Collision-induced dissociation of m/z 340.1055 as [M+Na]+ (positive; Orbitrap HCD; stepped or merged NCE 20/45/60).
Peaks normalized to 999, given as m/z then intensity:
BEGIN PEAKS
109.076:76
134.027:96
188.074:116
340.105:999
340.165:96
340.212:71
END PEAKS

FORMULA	C19H15N3O2
SMILES	COc1cccc(-c2cc3nc(-c4ccccc4)cc(=O)n3[nH]2)c1
